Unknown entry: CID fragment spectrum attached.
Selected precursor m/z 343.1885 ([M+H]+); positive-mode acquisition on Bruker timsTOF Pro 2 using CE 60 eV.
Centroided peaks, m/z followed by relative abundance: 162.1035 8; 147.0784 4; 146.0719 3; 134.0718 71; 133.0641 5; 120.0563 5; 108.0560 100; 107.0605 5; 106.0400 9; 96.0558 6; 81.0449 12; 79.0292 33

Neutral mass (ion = [M+H]+): 343.1885 - 1.0073 = 342.1812 Da.
formula_candidates=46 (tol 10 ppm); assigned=C17H22N6O2; error=+2.3 ppm; rdbe=10
Main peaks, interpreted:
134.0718 C7H8N3+, loss of C10H15N3O2
108.0560 C5H6N3+, loss of C12H17N3O2
106.0400 C5H4N3+, loss of C12H19N3O2
81.0449 C4H5N2+, loss of C13H18N4O2
79.0292 C4H3N2+, loss of C13H20N4O2
Possible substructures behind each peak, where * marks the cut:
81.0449 *c1ncccn1
79.0292 *c1ncccn1
Pretty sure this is 6-oxo-1-propyl-N-[1-(pyrimidin-2-yl)piperidin-4-yl]-1,6-dihydropyridazine-3-carboxamide, C17H22N6O2, SMILES CCCn1nc(C(=O)NC2CCN(c3ncccn3)CC2)ccc1=O.
